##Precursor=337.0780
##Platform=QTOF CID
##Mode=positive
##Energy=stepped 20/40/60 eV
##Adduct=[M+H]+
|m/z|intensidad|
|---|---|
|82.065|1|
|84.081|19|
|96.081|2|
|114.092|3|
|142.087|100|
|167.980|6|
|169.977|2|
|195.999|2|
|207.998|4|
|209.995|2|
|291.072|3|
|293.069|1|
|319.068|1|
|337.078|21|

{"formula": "C16H17ClN2O2S", "smiles": "CC1(C(=O)O)CCN(Cc2nc(-c3cccc(Cl)c3)cs2)C1"}
